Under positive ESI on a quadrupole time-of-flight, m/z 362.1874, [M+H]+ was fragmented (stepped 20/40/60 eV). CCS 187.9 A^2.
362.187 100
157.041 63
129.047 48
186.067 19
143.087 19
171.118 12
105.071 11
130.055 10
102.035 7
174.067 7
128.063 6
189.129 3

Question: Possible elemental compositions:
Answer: C15H23N9S (+1.1 ppm), C21H28ClNO2 (-2.0 ppm), C22H23N3O2 (+3.0 ppm), C14H28ClN7S (-3.9 ppm), C16H28FN3O3S (-9.5 ppm); 56 CHNOPSFCl formulas within 10 ppm
Question: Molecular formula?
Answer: C22H23N3O2
Question: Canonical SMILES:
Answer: Cc1ccc(C2OCCCC2CNC(=O)c2ccnc3ccncc23)cc1
Question: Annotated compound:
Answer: N-{[2-(4-methylphenyl)oxan-3-yl]methyl}-1,6-naphthyridine-4-carboxamide
